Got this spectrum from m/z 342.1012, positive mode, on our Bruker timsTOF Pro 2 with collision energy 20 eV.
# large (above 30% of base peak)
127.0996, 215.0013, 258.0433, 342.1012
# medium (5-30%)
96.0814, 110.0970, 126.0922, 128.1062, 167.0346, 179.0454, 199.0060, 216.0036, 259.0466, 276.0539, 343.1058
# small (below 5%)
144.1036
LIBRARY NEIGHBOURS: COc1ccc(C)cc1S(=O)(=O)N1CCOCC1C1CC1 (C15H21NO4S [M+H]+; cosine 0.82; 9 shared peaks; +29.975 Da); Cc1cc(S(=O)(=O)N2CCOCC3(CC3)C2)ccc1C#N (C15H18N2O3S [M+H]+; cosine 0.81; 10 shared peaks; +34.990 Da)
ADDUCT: [M+H]+
FORMULA: C15H19NO6S
FRAGMENTS: 276.0539 C10H14NO6S+, 258.0433 C10H12NO5S+, 215.0013 C8H7O5S+, 199.0060 C8H7O4S+, 127.0996 C7H13NO+, 126.0922 C7H12NO+, 110.0970 C7H12N+, 96.0814 C6H10N+
NAME: 2-(4-{5-oxa-8-azaspiro[2.6]nonane-8-sulfonyl}phenoxy)acetic acid
SMILES: O=C(O)COc1ccc(S(=O)(=O)N2CCOCC3(CC3)C2)cc1
